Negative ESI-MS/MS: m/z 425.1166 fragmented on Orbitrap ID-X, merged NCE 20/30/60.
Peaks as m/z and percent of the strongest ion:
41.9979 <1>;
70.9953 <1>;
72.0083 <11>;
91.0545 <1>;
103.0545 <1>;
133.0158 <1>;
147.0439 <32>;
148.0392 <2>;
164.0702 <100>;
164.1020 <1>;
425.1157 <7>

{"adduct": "[M-H]-", "formula": "C22H22N2O5S", "precursor_ion": "C22H21N2O5S-", "rdbe": "13", "smiles": "c1(-c2nc(CC(=O)NC(Cc3ccccc3)C(=O)O)cs2)cccc(OC)c1OC"}
